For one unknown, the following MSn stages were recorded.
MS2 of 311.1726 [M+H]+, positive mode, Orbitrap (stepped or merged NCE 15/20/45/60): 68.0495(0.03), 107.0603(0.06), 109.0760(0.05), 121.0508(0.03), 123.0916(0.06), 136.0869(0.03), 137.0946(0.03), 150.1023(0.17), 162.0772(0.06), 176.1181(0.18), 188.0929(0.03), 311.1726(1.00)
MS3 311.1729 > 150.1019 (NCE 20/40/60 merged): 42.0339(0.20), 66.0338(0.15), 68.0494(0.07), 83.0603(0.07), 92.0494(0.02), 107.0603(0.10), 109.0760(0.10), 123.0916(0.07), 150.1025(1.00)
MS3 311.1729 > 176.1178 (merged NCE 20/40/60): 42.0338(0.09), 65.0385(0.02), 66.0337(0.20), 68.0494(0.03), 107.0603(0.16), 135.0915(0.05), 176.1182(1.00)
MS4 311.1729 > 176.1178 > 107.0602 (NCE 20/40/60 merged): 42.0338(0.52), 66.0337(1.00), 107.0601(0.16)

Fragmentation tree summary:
C15H19N8+ -(C7H7N5)-> C8H12N3+
C15H19N8+ -(C5H5N5)-> C10H14N3+ -(C4H7N)-> C6H7N2+
Assigned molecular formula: C15H18N8. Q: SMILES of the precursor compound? Cc1cc(N2CCN(c3ccc4nncn4n3)CC2)nc(C)n1.
